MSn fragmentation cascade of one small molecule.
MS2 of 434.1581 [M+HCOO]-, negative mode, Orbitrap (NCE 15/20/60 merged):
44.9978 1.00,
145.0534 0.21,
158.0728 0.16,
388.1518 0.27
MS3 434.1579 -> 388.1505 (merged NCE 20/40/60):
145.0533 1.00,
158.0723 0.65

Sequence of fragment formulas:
C21H20N7O4- -(CH2O2)-> C20H18N7O2-
formula: C20H19N7O2
smiles: COc1ccc(-n2nnc(C(=O)NCc3ccnc(-n4ccnc4)c3)c2C)cc1
